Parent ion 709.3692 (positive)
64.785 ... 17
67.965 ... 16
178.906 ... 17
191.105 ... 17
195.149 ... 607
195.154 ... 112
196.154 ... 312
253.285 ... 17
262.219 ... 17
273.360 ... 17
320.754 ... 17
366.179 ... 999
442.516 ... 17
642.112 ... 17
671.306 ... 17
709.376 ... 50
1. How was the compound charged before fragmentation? [2M+Na]+
2. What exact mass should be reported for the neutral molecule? 343.1896
3. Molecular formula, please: C19H25N3O3
4. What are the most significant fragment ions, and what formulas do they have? 366.179 C19H25N3NaO3+, 195.149 C11H19N2O+
5. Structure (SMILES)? COc1cc(C#N)ccc1OCC(=O)N1CCCC1CN1CCCC1
6. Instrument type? Bruker timsTOF Pro 2
7. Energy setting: 20/40/60 eV combined
8. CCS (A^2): 268.1
